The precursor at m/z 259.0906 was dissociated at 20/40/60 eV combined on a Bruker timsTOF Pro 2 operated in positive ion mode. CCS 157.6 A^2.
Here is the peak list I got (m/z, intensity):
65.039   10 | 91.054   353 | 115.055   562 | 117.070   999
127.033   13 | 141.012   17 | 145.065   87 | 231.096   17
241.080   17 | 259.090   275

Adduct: [M+H]+
Formula: C14H14N2OS
Smiles: Cc1csc(NC(=O)C2(c3ccccc3)CC2)n1
